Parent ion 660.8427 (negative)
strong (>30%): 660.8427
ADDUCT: [M-H]-
FORMULA: C22H14Cl2I2N2O2
INSTRUMENT: Orbitrap ID-X
COLLISION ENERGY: NCE 20%
